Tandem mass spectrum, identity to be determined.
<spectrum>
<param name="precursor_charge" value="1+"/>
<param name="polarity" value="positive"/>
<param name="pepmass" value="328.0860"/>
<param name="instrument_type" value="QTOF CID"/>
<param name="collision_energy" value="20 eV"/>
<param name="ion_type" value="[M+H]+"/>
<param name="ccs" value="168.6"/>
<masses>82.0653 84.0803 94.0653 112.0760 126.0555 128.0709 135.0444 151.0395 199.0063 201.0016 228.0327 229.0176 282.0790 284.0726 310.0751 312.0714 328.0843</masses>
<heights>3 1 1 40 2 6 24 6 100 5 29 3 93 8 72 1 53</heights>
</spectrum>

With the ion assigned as [M+H]+, the free molecule has mass 328.0860 - 1.0073 = 327.0787.
Taking C14H17NO6S from the 68 candidates at 10 ppm (+3.3 ppm error, RDBE 7).
Breaking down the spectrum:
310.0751 C14H16NO5S+, loss of water (H2O)
282.0790 C13H16NO4S+, loss of formic acid (or H2O + CO) (CH2O2)
228.0327 C9H10NO4S+, loss of C5H8O2
199.0063 C8H7O4S+, loss of C6H11NO2
135.0444 C8H7O2+, loss of C6H11NO4S
128.0709 C6H10NO2+, loss of C8H8O4S
112.0760 C6H10NO+, loss of C8H8O5S
82.0653 C5H8N+, loss of C9H10O6S
Fragmentation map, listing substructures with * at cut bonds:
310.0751 *C(=O)C1CCN(S(=O)(=O)c2ccc3c(c2)OCCO3)CC1
282.0790 *C1CCN(S(=O)(=O)c2ccc3c(c2)OCCO3)CC1
199.0063 *S(=O)(=O)c1ccc2c(c1)OCCO2
135.0444 *c1ccc2c(c1)OCCO2
Verdict: O=C(O)C1CCN(S(=O)(=O)c2ccc3c(c2)OCCO3)CC1 (formula C14H17NO6S).
